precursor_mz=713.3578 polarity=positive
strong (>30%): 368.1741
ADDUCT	[2M+Na]+
FORMULA	C22H23N3O
FRAGMENTS	368.1741 C22H23N3NaO+
RDBE	13
INSTRUMENT	Bruker timsTOF Pro 2
COLLISION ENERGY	stepped 20/40/60 eV
CCS	267.9
